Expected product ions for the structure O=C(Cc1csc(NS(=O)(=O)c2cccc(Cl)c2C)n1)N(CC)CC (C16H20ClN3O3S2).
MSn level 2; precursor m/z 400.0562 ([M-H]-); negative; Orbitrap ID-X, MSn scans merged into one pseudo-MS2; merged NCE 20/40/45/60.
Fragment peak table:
57.9755 ; intensité 11 / 63.9623 ; intensité 3 "O2S-" / 65.0144 ; intensité 33 / 67.9725 ; intensité 3 "C3S-" / 69.9881 ; intensité 60 / 78.0223 ; intensité 3 / 81.9756 ; intensité 4 "C3NS-" / 82.9834 ; intensité 14 "C3HNS-" / 95.9675 ; intensité 3 / 108.9865 ; intensité 6 "C4HN2S-" / 125.0162 ; intensité 94 "C7H6Cl-" / 137.9892 ; intensité 87 / 188.9779 ; intensité 100 "C7H6ClO2S-" / 400.0545 ; intensité 96 "C16H19ClN3O3S2-"
